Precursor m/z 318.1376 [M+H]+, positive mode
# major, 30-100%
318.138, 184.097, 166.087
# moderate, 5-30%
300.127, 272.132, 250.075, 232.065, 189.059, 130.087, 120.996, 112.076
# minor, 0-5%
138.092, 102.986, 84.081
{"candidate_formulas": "C14H23NO5S (+2.0 ppm), C16H25Cl2NO (-3.1 ppm), C7H18ClF2N9O (+3.9 ppm), C12H20FN5O2S (-5.8 ppm), C14H24ClN3OS (-8.0 ppm); 41 CHNOPSFCl formulas within 10 ppm", "formula": "C14H23NO5S", "fragments": "184.097 C9H14NO3+, 166.087 C9H12NO2+, 112.076 C6H10NO+", "rdbe": "4", "smiles": "C1CCCC1S(=O)(=O)CCC(=O)N1CCCC(C(=O)O)C1", "instrument": "Bruker timsTOF Pro 2", "collision_energy": "20 eV", "ccs": "171.2"}
